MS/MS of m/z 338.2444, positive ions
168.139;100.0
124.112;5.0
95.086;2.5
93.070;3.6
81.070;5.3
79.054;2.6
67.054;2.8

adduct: [M+H]+
formula: C18H31N3O3
fragments: 168.139 C10H18NO+, 124.112 C8H14N+, 81.070 C6H9+
groups: amide, tertiary amine, piperidine
name: N-[1-(2-{3-oxa-9-azaspiro[5.5]undecan-9-yl}acetyl)piperidin-3-yl]acetamide
smiles: CC(=O)NC1CCCN(C(=O)CN2CCC3(CCOCC3)CC2)C1
instrument: Bruker timsTOF Pro 2
collision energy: 60 eV
ccs: 185.7
